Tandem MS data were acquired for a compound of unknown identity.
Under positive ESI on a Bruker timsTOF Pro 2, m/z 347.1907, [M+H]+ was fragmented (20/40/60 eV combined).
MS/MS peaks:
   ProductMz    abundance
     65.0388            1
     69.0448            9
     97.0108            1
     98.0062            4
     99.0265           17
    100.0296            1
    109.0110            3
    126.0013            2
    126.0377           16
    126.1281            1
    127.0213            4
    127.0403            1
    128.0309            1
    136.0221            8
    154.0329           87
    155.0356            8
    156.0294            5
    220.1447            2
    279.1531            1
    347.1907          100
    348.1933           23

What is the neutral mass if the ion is [M+H]+? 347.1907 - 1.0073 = 346.1834 Da.
Neutral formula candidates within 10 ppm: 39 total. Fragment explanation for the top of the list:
C15H27FN4O2S -1.3 ppm, 81%
C18H26N4OS +2.0 ppm, 84%
C16H31N2O2PS -2.8 ppm, 79%
Note: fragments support C18H26N4OS best. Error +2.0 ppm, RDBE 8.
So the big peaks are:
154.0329 C7H8NOS+, loss of C11H19N3
136.0221 C7H6NS+, loss of C11H21N3O
126.0377 C6H8NS+, loss of C12H19N3O
69.0448 C3H5N2+, loss of C15H22N2OS
Putative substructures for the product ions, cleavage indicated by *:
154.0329 *C(=O)c1scnc1C(C)C
126.0377 *c1scnc1C(C)C
69.0448 *n1ccnc1
Match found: C18H26N4OS / CC(C)c1ncsc1C(=O)N1CCC(CCCn2ccnc2)CC1
